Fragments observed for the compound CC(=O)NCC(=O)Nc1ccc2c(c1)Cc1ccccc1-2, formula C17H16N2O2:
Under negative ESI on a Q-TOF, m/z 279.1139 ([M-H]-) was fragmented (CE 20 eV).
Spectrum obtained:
98.0250 8 C4H4NO2-
180.0823 44 C13H10N-
237.1035 100 C15H13N2O-
279.1143 31 C17H15N2O2-
